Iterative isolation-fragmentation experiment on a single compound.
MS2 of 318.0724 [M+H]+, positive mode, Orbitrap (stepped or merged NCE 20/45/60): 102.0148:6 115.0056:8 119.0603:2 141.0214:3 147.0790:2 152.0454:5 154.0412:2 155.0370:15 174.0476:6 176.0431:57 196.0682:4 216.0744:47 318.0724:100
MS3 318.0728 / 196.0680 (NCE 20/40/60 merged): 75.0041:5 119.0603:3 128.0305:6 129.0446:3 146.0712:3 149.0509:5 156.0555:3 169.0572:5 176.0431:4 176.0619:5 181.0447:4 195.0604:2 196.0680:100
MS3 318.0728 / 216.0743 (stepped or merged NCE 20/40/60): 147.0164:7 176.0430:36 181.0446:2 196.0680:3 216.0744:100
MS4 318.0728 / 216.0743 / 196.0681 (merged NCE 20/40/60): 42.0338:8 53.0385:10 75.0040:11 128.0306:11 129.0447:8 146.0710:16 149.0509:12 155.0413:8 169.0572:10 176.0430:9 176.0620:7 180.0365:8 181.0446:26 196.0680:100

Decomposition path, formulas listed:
C12H12ClF3N5+, minus C3H4ClFN2 gives C9H8F2N3+
C12H12ClF3N5+, minus C3H3ClN2 gives C9H9F3N3+, minus FH gives C9H8F2N3+
FORMULA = C12H11ClF3N5
SMILES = n1cnc(C(F)(F)F)cc1N1CC(Cn2cc(Cl)cn2)C1
